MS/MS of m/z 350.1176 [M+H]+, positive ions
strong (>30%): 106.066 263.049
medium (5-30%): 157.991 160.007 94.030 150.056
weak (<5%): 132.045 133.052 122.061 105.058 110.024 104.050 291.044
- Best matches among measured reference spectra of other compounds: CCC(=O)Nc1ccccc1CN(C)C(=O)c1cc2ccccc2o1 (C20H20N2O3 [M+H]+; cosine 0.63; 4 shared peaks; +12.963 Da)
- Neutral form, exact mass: 349.1096
- Formula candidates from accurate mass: C16H19N3O4S (+2.0 ppm), C18H21Cl2N3 (-2.7 ppm), C10H21F2N3O6S (-4.6 ppm), C10H24ClN3O6S (+8.3 ppm), C13H21Cl2N5O2 (+8.9 ppm); 86 CHNOPSFCl formulas within 10 ppm
- What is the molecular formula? C16H19N3O4S
- Key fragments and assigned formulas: 263.049 C12H11N2O3S+, 160.007 C5H6NO3S+, 157.991 C5H4NO3S+, 106.066 C7H8N+, 94.030 C5H4NO+
- What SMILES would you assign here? O=C(N)Cc1ccc(NS(=O)(=O)c2ccc(OC(C)C)nc2)cc1
- Instrument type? Bruker timsTOF Pro 2
- Energy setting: 40 eV
- CCS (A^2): 175.0
